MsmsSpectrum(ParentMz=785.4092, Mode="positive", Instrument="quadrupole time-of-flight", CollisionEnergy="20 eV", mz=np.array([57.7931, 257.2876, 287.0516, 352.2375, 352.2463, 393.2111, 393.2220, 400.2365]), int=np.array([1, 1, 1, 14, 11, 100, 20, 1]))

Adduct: [2M+H]+
Formula: C20H26F2N4O2
